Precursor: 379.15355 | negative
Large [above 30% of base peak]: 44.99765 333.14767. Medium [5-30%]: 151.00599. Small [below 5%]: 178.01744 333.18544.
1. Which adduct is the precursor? [M+HCOO]-
2. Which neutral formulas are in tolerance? C15H19FN6O2 (0.0 ppm), C17H23ClN4O (-2.1 ppm), C13H24FN4O3P (-5.0 ppm); 25 CHNOPSFCl formulas within 5 ppm
3. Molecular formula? C17H23ClN4O
4. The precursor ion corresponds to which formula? C18H24ClN4O3-
5. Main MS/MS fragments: 333.14767 C17H22ClN4O-
6. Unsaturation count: 8
7. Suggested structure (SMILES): c1cc(Cl)c(C(=O)NC(C)(C)CC(C)(C)C)cc1-n1cnnc1
8. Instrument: Orbitrap ID-X
9. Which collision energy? merged NCE 15/20/60
